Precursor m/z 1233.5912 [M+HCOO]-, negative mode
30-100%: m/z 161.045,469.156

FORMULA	C58H92O25
FRAGMENTS	469.156 C18H29O14-, 161.045 C6H9O5-
NP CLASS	Terpenoids; Triterpenoids; Oleanane triterpenoids
SMILES	C=C1CCC2(C(=O)OC3OC(COC4OC(CO)C(OC5OC(C)C(O)C(O)C5O)C(O)C4O)C(O)C(O)C3O)CCC3(C)C(=CCC4C5(C)CCC(OC6OCC(O)C(O)C6OC6OC(C)C(O)C(O)C6O)C(C)(C)C5CCC43C)C2C1
NAME	ciwujianoside B
REPORTED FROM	Eleutherococcus senticosus
INSTRUMENT	Orbitrap ID-X
COLLISION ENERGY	20% (normalized)
